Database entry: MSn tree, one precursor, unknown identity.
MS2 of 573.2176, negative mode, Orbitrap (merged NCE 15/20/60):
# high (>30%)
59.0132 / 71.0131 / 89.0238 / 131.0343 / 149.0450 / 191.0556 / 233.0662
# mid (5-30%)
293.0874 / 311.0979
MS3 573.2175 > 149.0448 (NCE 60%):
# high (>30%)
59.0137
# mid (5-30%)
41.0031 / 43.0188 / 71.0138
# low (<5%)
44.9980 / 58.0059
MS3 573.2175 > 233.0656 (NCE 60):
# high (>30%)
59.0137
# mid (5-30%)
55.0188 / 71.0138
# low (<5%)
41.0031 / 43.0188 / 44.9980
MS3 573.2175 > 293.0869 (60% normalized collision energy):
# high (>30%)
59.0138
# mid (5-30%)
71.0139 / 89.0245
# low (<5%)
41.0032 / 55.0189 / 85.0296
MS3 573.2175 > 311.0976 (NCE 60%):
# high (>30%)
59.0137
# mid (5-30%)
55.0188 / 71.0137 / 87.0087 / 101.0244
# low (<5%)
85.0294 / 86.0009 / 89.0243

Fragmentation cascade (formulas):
C26H37O14- -(C21H28O9)-> C5H9O5-
C26H37O14- -(C17H24O7)-> C9H13O7-
C26H37O14- -(C15H20O5)-> C11H17O9-
C26H37O14- -(C15H18O4)-> C11H19O10-
Precursor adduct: [M+HCOO]-. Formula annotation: C25H36O12. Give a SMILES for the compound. OCC=CC#CC#CC=CCCC(CCO)OC1OC(CO)C(O)C(O)C1OC1OCC(O)C(O)C1O. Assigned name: Coreoside b.
